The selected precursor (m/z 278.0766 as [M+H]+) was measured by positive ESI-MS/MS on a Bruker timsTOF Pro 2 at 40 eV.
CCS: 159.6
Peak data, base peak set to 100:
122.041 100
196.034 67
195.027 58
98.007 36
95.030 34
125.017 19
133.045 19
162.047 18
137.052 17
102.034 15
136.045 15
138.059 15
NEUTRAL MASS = 277.0685
PRECURSOR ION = C13H13FN3OS+
FRAGMENTS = 196.034 C8H7FN3S+; 162.047 C8H5FN3+; 95.030 C6H4F+
FORMULA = C13H12FN3OS
RDBE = 9
GROUPS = methoxy, thioether, benzene ring, aryl fluoride, alkyne
SMILES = COCC#CCSc1nnc(-c2ccccc2F)[nH]1
NAME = 3-(2-fluorophenyl)-5-[(4-methoxybut-2-yn-1-yl)sulfanyl]-4H-1,2,4-triazole
